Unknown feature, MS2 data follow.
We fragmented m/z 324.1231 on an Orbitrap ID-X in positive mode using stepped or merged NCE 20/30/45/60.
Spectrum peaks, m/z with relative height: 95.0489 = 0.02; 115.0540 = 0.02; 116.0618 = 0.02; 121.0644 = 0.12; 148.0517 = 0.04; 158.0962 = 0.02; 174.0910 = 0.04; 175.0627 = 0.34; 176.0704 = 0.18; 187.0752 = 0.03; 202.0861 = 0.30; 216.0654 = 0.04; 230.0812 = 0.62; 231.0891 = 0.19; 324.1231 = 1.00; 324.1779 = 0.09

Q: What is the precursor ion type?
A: [M+H]+
Q: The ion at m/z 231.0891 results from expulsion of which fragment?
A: C6H5O
Q: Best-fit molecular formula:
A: C19H17NO4
Q: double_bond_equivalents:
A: 12
Q: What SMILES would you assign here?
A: Cc1cc(=O)oc2cc(NC(=O)C(C)Oc3ccccc3)ccc12
